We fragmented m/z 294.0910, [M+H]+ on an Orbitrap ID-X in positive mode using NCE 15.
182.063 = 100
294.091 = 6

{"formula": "C13H15N3O3S", "precursor_ion": "C13H16N3O3S+", "fragments": "182.063 C9H12NOS+", "name": "1-{2-[(5-ethylthiophen-2-yl)formamido]ethyl}-1H-imidazole-4-carboxylic acid", "smiles": "CCc1ccc(C(=O)NCCn2cnc(C(=O)O)c2)s1"}
